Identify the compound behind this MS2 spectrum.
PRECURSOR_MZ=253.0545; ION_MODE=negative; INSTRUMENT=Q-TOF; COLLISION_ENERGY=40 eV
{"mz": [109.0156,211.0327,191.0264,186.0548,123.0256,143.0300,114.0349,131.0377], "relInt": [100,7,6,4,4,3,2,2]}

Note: [M-H]- assumed; M = 253.0545 + 1.0073 = 254.0618 Da.
Formula: C10H8F2N4O2, +1.0 ppm, RDBE 8 (one of 23 candidates at 10 ppm).
Working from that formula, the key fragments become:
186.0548 C9H6N4O-, loss of CHF2O
123.0256 C7H4FO-, loss of C3H3FN4O
109.0156 C3HN4O-, loss of C7H6F2O
Interpreted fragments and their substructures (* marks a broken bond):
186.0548 *c1ccc(C(=O)Nc2nnc[nH]2)cc1
109.0156 *C(=O)Nc1nnc[nH]1
This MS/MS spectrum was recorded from O=C(Nc1nnc[nH]1)c1ccc(OC(F)F)cc1, which has the formula C10H8F2N4O2.
